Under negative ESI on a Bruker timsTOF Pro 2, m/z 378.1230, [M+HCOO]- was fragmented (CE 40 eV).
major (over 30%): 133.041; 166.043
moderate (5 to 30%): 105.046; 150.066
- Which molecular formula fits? C17H20ClN3O2
- Fragment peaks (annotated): 166.043 C9H9ClN-; 150.066 C7H8N3O-; 133.041 C7H5N2O-
- Elucidated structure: C(NC(=O)NC(C)C(OC)c1ccc(Cl)cc1)c1ccncc1
- Which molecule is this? 1-[1-(4-chlorophenyl)-1-methoxypropan-2-yl]-3-[(pyridin-4-yl)methyl]urea
